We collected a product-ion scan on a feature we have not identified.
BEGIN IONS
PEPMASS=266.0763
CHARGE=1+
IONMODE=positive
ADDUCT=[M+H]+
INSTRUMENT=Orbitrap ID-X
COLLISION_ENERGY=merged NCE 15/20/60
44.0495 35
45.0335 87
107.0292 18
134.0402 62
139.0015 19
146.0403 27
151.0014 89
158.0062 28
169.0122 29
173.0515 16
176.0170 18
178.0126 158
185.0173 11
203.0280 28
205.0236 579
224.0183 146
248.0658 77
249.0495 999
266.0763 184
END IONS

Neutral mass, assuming [M+H]+: 266.0763 - 1.0073 = 265.0690 Da.
My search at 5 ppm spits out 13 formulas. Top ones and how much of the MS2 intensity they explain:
C7H15F3NO4P -0.2 ppm, 77%
C6H11F4N3O4 +1.7 ppm, 87%
C12H12FN3OS +1.9 ppm, 94%
C11H14ClF2NO2 +3.4 ppm, 74%
Note: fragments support C12H12FN3OS best. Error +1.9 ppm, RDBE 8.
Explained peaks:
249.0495 C12H10FN2OS+, loss of ammonia (H3N)
248.0658 C12H11FN3S+, loss of water (H2O)
205.0236 C10H6FN2S+, loss of C2H7NO
178.0126 C9H5FNS+, loss of C3H8N2O
44.0495 C2H6N+, loss of C10H7FN2OS
Substructures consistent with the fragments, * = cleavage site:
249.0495 *CCNC(=O)c1ncsc1-c1cccc(F)c1
178.0126 *c1ncsc1-c1cccc(F)c1
The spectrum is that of N-(2-Aminoethyl)-5-(3-fluorophenyl)-1,3-thiazole-4-carboxamide, C12H12FN3OS, SMILES NCCNC(=O)c1ncsc1-c1cccc(F)c1.
